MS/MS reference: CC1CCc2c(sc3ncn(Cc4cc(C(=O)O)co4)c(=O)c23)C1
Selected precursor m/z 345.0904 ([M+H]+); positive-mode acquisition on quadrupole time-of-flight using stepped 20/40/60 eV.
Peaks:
mz         I(rel)
79.019     0.07
107.014    0.29
125.024    1.00
219.060    0.06
345.091    0.17
